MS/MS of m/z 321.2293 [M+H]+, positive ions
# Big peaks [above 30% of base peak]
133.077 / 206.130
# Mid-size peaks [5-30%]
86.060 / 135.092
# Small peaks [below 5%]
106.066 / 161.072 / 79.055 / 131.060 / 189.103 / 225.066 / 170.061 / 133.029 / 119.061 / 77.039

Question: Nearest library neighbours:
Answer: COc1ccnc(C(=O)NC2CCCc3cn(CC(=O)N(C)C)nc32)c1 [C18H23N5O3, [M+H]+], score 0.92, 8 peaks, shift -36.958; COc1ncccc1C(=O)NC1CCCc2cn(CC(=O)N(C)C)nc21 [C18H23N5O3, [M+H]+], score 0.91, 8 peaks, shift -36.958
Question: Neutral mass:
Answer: 320.2212
Question: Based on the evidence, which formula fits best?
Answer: C17H28N4O2
Question: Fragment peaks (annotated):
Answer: 206.130 C11H16N3O+, 161.072 C9H9N2O+, 135.092 C8H11N2+, 133.077 C8H9N2+, 106.066 C7H8N+, 86.060 C4H8NO+
Question: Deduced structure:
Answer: CCC(CC)C(=O)NC1CCCc2cn(CC(=O)N(C)C)nc21
Question: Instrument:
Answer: Bruker timsTOF Pro 2
Question: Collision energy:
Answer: 40 eV
Question: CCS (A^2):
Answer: 179.9
